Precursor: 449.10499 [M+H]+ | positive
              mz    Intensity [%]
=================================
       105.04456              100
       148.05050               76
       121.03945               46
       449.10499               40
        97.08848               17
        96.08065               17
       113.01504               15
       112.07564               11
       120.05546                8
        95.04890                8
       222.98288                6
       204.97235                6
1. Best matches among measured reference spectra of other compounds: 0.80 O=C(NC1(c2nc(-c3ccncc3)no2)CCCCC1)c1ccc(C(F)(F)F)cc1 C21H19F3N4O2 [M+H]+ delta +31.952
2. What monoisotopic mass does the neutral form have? 448.0972
3. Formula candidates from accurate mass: C13H27Cl2N6O3PS (-0.6 ppm), C20H21ClN4O4S (+1.1 ppm), C16H20N2O13 (+2.6 ppm), C29H12N4O2 (+3.8 ppm); 179 CHNOPSFCl formulas within 5 ppm
4. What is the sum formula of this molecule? C20H21ClN4O4S
5. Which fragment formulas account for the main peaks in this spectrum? 204.97235 C7H6ClO3S+, 148.05050 C7H6N3O+, 120.05546 C6H6N3+, 113.01504 C6H6Cl+, 97.08848 C6H11N+, 96.08065 C6H10N+
6. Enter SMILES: COc1ccc(Cl)cc1S(=O)(=O)NC1(c2nc(-c3ccncc3)no2)CCCCC1
7. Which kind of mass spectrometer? Orbitrap ID-X
8. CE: stepped or merged NCE 20/45/60
